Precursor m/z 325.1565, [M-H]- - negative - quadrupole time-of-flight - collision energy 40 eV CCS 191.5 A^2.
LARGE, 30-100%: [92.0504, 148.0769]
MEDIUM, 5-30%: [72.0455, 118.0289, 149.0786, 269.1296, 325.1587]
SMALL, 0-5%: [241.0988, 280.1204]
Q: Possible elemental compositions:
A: C19H22N2O3 (+2.3 ppm), C9H20F2N8O3 (+3.5 ppm), C19H22F4 (-6.1 ppm), C14H20F2N6O (-8.9 ppm); 39 CHNOPSFCl formulas within 10 ppm
Q: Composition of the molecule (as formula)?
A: C19H22N2O3
Q: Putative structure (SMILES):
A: CCOCc1cccc(NC(=O)c2cccc(NC(=O)CC)c2)c1
